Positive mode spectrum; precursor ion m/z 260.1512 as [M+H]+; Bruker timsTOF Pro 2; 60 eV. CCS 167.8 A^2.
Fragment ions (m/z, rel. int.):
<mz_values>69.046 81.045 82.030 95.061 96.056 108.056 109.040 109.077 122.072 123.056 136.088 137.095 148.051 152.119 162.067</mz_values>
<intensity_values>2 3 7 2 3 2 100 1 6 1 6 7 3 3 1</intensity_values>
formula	C13H17N5O
smiles	Cn1cc(C(=O)Nc2cnc(C(C)(C)C)nc2)cn1
name	N-(2-tert-butylpyrimidin-5-yl)-1-methyl-1H-pyrazole-4-carboxamide
